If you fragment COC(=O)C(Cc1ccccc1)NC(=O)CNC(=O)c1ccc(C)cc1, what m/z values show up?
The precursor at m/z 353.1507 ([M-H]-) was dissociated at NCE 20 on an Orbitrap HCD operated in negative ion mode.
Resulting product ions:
41.9979:84 | 67.0294:24 | 91.0545:32 | 116.0497:34 | 134.0600:870 | 142.0650:31 | 173.0707:23 | 174.0548:65 | 186.0545:421 | 191.0810:1000 | 277.1326:558 | 278.1164:77 | 321.1222:192 | 353.1482:63
